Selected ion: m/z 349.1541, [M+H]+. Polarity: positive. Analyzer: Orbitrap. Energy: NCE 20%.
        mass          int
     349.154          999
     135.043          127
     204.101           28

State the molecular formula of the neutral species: C21H20N2O3. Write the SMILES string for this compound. COc1ccccc1C(=O)N1CCC(Oc2cccc3cccnc23)C1.
